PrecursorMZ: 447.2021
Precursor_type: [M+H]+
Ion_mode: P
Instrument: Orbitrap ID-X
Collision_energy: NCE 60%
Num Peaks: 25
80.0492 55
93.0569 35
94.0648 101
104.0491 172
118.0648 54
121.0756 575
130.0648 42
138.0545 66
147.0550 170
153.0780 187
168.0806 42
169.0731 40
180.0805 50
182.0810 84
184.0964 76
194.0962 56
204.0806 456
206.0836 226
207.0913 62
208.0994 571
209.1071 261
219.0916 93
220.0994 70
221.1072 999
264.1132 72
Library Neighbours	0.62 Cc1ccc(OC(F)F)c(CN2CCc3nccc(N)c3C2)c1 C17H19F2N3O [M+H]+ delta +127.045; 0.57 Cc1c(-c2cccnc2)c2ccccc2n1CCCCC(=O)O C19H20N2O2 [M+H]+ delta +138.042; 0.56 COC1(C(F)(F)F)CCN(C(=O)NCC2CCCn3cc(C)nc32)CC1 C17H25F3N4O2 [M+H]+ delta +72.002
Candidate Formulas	C25H26N4O4 (-1.3 ppm), C15H27ClF4N8O (+3.5 ppm), C16H35ClN4O6S (-3.9 ppm), C26H22N8 (-4.3 ppm), C14H29ClF2N8O4 (-4.5 ppm); 88 CHNOPSFCl formulas within 5 ppm
Formula	C25H26N4O4
Fragments	221.1072 C15H13N2+; 208.0994 C14H12N2+; 121.0756 C7H9N2+
Groups	methoxy; urea; benzene ring; pyridine; indole
Smiles	COc1cc(NC(=O)NCC(c2cccnc2)c2c[nH]c3ccccc23)cc(OC)c1OC
Name	1-[2-(1H-INDOL-3-YL)-2-(PYRIDIN-3-YL)ETHYL]-3-(3,4,5-TRIMETHOXYPHENYL)UREA
